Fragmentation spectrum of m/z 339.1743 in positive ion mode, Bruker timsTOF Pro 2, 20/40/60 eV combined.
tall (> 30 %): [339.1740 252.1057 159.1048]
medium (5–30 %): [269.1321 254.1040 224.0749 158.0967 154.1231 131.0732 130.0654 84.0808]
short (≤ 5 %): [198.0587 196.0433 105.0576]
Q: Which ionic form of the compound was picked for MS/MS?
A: [M+H]+
Q: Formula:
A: C17H26N2O3S
Q: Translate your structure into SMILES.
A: CCCC(=O)NC1CCCN(c2ccc(S(=O)(=O)CC)cc2)C1
Q: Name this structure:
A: N-{1-[4-(ethanesulfonyl)phenyl]piperidin-3-yl}butanamide
